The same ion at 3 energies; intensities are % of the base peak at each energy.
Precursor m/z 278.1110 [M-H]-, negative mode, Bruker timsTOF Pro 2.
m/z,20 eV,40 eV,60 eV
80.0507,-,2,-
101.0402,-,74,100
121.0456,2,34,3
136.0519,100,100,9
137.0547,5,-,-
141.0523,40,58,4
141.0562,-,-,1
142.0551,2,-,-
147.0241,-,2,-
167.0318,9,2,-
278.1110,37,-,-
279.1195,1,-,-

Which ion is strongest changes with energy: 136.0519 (C6H6N3O-) at the low end, 101.0402 (C8H5-) at the high end.
Q: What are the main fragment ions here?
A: 141.0523 C8H7F2-; 136.0519 C6H6N3O-; 121.0456 C8H6F-; 101.0402 C8H5-
Q: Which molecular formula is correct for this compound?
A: C14H15F2N3O
Q: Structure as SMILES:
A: Cc1n[nH]c(NC(=O)Cc2cccc(C(F)F)c2)c1C
